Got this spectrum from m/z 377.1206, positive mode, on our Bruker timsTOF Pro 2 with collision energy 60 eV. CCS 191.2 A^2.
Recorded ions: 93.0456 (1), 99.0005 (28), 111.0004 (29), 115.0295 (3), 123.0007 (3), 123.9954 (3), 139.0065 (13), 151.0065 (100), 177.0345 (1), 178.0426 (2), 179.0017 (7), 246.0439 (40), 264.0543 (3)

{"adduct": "[M+H]+", "neutral_mass": "376.1125", "precursor_ion": "C18H22ClN4OS+", "fragments": "246.0439 C12H9ClN3O+", "formula": "C18H21ClN4OS", "rdbe": "10", "groups": "amide; thioether; benzene ring; piperidine; aryl chloride", "smiles": "CSC1CCN(C(=O)c2nc(C3CC3)n(-c3ccccc3Cl)n2)CC1"}
